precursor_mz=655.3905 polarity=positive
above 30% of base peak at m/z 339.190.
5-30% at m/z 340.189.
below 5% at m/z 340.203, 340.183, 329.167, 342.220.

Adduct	[2M+Na]+
Formula	C16H24N6O
Fragments	339.190 C16H24N6NaO+
Instrument	Bruker timsTOF Pro 2
Collision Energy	20 eV
Ccs	259.6
